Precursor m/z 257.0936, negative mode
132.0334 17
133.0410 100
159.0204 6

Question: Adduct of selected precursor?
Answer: [M-H]-
Question: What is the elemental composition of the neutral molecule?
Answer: C14H14N2O3
Question: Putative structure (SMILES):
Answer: N#Cc1ccc(O)c(NC(=O)C2CC3CCC2O3)c1
Question: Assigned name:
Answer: N-(5-cyano-2-hydroxyphenyl)-7-oxabicyclo[2.2.1]heptane-2-carboxamide
Question: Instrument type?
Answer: Bruker timsTOF Pro 2
Question: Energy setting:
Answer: 40 eV
Question: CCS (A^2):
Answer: 161.4
